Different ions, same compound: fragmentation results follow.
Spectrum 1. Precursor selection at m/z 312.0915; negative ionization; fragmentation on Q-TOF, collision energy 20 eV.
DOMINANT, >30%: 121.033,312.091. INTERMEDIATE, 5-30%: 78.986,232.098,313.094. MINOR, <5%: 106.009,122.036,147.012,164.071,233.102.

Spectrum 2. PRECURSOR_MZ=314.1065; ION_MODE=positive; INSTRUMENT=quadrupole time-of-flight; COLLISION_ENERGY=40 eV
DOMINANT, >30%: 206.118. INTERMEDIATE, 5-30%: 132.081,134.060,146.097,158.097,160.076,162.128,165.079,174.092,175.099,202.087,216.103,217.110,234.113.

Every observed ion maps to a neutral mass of 313.0988 from 312.0915 as [M-H]-, 313.0992 from 314.1065 as [M+H]+.
Formula	C14H19NO5S
Fragments	from the [M+H]+ precursor, 217.110 C13H15NO2+, 206.118 C12H16NO2+, 202.087 C12H12NO2+, 165.079 C9H11NO2+, 134.060 C8H8NO+
Smiles	c1(C)cc(NC(=O)C(C)(C)S(C)(=O)=O)ccc1C(=O)OC
Name	methyl 4-(2-methanesulfonyl-2-methylpropanamido)-2-methylbenzoate
